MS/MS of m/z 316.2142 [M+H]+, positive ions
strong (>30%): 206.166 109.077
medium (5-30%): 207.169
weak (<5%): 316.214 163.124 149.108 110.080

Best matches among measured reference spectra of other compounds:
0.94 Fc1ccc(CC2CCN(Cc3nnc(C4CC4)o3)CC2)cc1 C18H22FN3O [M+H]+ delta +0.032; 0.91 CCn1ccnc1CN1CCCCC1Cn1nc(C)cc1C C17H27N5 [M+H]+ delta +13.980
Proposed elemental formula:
C17H25N5O
Exercise: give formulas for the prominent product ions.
206.166 C12H20N3+; 149.108 C9H13N2+; 109.077 C6H9N2+
Structural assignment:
C1CC1c1noc(C(C)N2Cc3cnn(C)c3CC(C)(C)C2)n1
Which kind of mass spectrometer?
Bruker timsTOF Pro 2
CE:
stepped 20/40/60 eV
CCS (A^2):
176.6
